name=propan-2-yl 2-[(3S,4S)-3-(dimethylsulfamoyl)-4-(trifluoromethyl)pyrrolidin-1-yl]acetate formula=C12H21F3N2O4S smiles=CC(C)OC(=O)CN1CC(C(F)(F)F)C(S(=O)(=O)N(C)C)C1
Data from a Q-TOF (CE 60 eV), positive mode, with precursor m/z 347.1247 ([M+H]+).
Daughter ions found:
{80.050, 10 C5H6N+ / 81.057, 14 C5H7N+ / 82.065, 8 C5H8N+ / 83.030, 4 / 91.036, 25 C4H5F2+ / 103.036, 13 C5H5F2+ / 108.045, 5 / 109.026, 3 C4H4F3+ / 119.031, 4 / 128.051, 7 / 130.047, 5 / 138.053, 4 C5H7F3N+ / 139.038, 30 / 150.053, 100 C6H7F3N+ / 152.069, 7 C6H9F3N+ / 168.064, 8 C6H9F3NO+}
CCS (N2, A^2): 173.0
